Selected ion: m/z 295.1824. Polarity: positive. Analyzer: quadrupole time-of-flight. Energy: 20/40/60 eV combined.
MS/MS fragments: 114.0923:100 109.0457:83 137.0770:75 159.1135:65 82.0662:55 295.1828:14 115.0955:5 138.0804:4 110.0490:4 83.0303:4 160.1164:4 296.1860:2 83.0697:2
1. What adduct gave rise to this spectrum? [M+H]+
2. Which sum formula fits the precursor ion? C16H24FN2O2+
3. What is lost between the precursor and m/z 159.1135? C9H9F
4. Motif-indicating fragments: 109.0457 = fluorobenzyl
5. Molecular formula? C16H23FN2O2
6. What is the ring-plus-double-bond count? 6
7. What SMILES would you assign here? CC(C)(NC(=O)C1CC(OC)CN1C)c1ccc(F)cc1
